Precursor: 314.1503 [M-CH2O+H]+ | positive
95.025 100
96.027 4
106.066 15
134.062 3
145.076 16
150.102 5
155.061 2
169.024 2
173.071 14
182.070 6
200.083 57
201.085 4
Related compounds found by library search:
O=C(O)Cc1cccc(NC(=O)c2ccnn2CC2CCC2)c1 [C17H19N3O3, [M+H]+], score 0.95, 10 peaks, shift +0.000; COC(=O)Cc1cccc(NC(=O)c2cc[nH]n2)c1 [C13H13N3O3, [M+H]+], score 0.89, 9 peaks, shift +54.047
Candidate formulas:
C18H21N3O4 (+1.1 ppm), C14H28F2NO2PS (-3.1 ppm), C15H28ClF2NOS (-3.6 ppm), C19H22FN3S (+5.1 ppm), C17H24F2NO2P (+6.7 ppm); 51 CHNOPSFCl formulas within 10 ppm
Elemental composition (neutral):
C18H21N3O4
Fragment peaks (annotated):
200.083 C11H10N3O+; 134.062 C8H8NO+; 106.066 C7H8N+; 95.025 C4H3N2O+
Sum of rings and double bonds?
10
Annotated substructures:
carboxylic acid, amide, benzene ring, pyrazole
Structure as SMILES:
CC(C)Oc1ccc(C(=O)O)cc1NC(=O)c1n[nH]c2c1CCCC2
Which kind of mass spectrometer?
Bruker timsTOF Pro 2
Energy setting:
40 eV
CCS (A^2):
170.6
